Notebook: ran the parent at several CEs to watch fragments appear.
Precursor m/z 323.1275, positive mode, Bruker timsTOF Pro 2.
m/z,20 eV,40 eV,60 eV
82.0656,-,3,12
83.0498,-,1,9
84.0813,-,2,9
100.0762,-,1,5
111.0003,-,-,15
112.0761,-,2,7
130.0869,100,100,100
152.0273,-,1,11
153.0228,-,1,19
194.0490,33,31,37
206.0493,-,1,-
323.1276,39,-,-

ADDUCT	[M+H]+
FORMULA	C15H19ClN4O2
SMILES	Cn1c(CN2CC(O)CC2CO)nnc1-c1ccc(Cl)cc1
NAME	(3S,5S)-1-{[5-(4-chlorophenyl)-4-methyl-4H-1,2,4-triazol-3-yl]methyl}-5-(hydroxymethyl)pyrrolidin-3-ol
